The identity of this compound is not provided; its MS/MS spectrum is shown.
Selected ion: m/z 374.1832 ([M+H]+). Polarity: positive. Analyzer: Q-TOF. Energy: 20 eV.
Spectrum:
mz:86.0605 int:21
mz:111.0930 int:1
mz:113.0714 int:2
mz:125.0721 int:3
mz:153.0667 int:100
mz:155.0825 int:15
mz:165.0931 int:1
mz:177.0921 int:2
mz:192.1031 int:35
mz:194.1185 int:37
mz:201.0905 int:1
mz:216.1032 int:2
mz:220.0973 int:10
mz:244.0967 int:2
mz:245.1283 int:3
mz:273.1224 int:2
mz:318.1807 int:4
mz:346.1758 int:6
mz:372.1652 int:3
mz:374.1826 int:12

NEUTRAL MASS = 373.1750
FORMULA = C18H23N5O4
RDBE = 10
SMILES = c12cc(OC)c(OC)cc1CN(C(=O)c1cn(CC(=O)N(C)C)nn1)CC2
